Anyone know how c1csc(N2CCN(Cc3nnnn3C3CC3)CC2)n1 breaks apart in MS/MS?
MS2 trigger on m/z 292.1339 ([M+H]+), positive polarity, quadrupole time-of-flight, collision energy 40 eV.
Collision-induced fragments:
MZ  Relative intensity  ion
80.049  17  C5H6N+
82.065  54  C5H8N+
100.022  8
101.017  19  C3H5N2S+
127.033  100  C5H7N2S+
139.033  9  C6H7N2S+
153.048  33  C7H9N2S+
182.075  30  C8H12N3S+
Collision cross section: 163.4
